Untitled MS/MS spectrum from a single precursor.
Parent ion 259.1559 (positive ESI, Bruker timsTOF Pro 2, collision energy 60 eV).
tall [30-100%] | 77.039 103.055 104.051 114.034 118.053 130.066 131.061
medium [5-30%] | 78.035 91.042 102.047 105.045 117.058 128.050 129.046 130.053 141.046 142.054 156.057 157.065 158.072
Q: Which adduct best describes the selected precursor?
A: [M+H]+
Q: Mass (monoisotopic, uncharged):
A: 258.1481
Q: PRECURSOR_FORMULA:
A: C14H19N4O+
Q: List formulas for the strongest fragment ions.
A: 158.072 C9H8N3+, 156.057 C9H6N3+, 142.054 C9H6N2+, 141.046 C9H5N2+, 131.061 C8H7N2+, 118.053 C7H6N2+, 105.045 C6H5N2+, 78.035 C5H4N+
Q: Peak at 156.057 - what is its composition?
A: C9H6N3+
Q: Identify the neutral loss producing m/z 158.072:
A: C5H11NO
Q: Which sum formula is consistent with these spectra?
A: C14H18N4O
Q: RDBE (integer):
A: 8
Q: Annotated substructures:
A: secondary amine; pyridine; pyrazole
Q: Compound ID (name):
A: [(oxolan-2-yl)methyl]({[3-(pyridin-3-yl)-1H-pyrazol-4-yl]methyl})amine
Q: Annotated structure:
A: c1cncc(-c2n[nH]cc2CNCC2CCCO2)c1
